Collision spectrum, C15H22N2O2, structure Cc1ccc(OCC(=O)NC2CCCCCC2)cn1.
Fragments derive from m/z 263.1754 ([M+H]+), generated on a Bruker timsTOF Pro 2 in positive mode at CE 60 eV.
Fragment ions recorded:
- S, > 30 %: 110.060 [C6H8NO+]
- M, 5–30 %: 67.042 [C4H5N+] 82.066 [C5H8N+] 94.029 [C5H4NO+]
- W, ≤ 5 %: 80.050 [C5H6N+] 92.050 [C6H6N+]
